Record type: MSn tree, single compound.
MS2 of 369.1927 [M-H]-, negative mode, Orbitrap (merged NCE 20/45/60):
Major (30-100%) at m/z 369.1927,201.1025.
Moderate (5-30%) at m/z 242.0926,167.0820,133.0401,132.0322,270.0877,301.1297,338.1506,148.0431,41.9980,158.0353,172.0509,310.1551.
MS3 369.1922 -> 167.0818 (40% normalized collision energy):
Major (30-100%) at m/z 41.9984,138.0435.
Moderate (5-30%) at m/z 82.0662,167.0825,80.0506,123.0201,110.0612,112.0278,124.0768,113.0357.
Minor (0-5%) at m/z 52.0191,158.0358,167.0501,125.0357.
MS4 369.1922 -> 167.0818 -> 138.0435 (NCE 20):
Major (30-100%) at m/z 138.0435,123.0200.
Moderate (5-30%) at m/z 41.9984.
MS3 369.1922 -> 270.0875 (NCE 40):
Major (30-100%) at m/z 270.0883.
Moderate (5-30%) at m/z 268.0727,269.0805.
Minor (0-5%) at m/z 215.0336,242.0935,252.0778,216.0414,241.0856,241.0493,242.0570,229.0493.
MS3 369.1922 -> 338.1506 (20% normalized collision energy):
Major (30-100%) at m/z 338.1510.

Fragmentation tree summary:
C20H25N4O3- -(C12H14N2O)-> C8H11N2O2- -(C2H5)-> C6H6N2O2-
C20H25N4O3- -(C6H13N)-> C14H12N3O3-
C20H25N4O3- -(CH5N)-> C19H20N3O3-
1. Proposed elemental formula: C20H26N4O3
2. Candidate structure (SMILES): C(=O)(NC)C1CCCCN1C(=O)c1ccc2c(c1)[nH]c(=O)n2C1CCCC1
